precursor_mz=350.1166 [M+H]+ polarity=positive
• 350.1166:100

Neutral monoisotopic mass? 349.1094
Formula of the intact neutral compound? C19H16ClN5
What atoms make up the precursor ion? C19H17ClN5+
Instrument: Orbitrap ID-X
CE: 15% (normalized)
